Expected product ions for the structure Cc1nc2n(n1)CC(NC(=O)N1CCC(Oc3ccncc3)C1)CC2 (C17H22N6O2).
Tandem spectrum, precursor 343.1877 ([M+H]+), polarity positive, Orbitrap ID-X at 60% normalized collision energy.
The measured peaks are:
big peaks: 70.065 [C4H8N+] 96.044 [C5H6NO+] 179.093 [C8H11N4O+]
mid-size peaks: 97.063 [C4H7N3+] 136.087 [C7H10N3+]
small peaks: 68.049 [C4H6N+] 95.060 [C5H7N2+] 110.071 [C5H8N3+] 120.044 [C7H6NO+] 134.071 [C7H8N3+]
